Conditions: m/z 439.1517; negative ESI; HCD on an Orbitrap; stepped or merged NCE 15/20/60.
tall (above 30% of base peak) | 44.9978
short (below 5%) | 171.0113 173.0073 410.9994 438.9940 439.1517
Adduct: [M+HCOO]-
Formula: C21H27ClO5
Precursor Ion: C22H28ClO7-
Rdbe: 8
Class: Benzene and substituted derivatives / Diphenylmethanes
Groups: alcohol, benzene ring
Smiles: CC(C)(c1ccc(OCC(O)CO)cc1)c1ccc(OCC(O)CCl)cc1
